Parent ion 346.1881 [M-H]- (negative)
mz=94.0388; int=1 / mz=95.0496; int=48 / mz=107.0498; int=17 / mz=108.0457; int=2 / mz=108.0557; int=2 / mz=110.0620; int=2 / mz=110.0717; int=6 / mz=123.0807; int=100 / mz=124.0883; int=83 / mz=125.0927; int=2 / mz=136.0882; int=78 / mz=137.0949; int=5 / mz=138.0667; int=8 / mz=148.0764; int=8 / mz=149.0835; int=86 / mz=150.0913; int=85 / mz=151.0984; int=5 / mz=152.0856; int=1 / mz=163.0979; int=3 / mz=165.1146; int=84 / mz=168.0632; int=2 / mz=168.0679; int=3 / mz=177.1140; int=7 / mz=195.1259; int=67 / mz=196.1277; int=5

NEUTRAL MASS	347.1957
FORMULA	C17H25N5O3
SMILES	CCCc1n[nH]c(C2CN(C(=O)C3CC(=O)N(C4CC4)C3)CCO2)n1
INSTRUMENT	Bruker timsTOF Pro 2
COLLISION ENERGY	60 eV
CCS	184.3
